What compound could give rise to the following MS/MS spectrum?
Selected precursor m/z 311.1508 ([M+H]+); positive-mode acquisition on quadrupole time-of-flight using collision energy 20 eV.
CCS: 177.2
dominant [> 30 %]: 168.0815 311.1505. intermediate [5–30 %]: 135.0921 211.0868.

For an [M+H]+ ion, the uncharged species has mass 311.1508 - 1.0073 = 310.1435 Da.
32 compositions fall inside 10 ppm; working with C17H18N4O2 (+1.8 ppm; RDBE 11).
Fragment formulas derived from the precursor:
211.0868 C13H11N2O+, loss of C4H8N2O
168.0815 C12H10N+, loss of C5H9N3O2
135.0921 C8H11N2+, loss of C9H8N2O2
Bond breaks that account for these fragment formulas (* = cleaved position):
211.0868 *C(=O)NCc1ccc(-c2cccnc2)cc1
168.0815 *Cc1ccc(-c2cccnc2)cc1
Structure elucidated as O=C1CN(C(=O)NCc2ccc(-c3cccnc3)cc2)CCN1; its formula is C17H18N4O2.
